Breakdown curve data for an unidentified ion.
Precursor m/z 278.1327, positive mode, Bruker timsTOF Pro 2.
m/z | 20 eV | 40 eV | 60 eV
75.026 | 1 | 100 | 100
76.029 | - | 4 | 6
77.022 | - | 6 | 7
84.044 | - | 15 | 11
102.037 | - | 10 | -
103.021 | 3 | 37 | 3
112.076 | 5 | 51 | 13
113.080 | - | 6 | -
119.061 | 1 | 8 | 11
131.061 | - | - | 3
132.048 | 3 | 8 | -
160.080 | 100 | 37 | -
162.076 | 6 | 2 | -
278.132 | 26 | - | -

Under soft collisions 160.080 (C7H14NOS+) leads; under hard collisions 75.026 (C3H7S+) leads.
{"adduct": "[M+H]+", "fragments": "160.080 C7H14NOS+; 119.061 C7H7N2+; 112.076 C6H10NO+; 103.021 C4H7OS+; 102.037 C4H8NS+; 84.044 C4H6NO+; 75.026 C3H7S+", "formula": "C14H19N3OS", "smiles": "c1ccc2c(c1)ncn2CCCNC(=O)CCSC", "name": "N-[3-(1H-1,3-benzodiazol-1-yl)propyl]-3-(methylsulfanyl)propanamide"}
